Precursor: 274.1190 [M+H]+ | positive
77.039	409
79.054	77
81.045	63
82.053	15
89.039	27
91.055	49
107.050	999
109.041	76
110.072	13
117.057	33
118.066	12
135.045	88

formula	C14H15N3O3
smiles	CN(Cc1ccc(C(=O)O)cc1)C(=O)c1ccnn1C
instrument	Bruker timsTOF Pro 2
collision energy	60 eV
ccs	166.4
